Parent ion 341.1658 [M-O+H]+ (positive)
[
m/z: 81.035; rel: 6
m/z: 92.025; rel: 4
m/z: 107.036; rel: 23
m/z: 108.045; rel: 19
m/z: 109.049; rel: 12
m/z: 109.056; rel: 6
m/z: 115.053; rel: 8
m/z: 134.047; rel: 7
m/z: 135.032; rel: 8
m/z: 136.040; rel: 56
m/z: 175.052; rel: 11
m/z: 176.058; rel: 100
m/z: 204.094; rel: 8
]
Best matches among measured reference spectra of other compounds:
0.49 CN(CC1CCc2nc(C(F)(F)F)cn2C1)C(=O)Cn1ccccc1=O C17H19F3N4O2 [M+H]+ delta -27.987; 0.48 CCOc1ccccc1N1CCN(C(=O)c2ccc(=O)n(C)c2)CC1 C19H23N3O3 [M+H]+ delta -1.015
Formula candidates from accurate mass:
C20H21FN2O3 (-0.5 ppm), C15H21F5N2O2 (+3.1 ppm), C15H25ClN6S (-4.4 ppm), C18H21ClN6 (+5.1 ppm); 69 CHNOPSFCl formulas within 10 ppm
What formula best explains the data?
C20H21FN2O3
Fragment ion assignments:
176.058 C9H8N2O2+, 136.040 C7H6NO2+, 107.036 C6H5NO+
Groups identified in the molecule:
amide; benzene ring; aryl fluoride
Report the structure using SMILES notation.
CCOc1ccc(NC(=O)C2CCC2c2ccc(F)cc2)c(C(N)=O)c1
Which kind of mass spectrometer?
Bruker timsTOF Pro 2
CE:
60 eV
CCS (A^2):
180.7
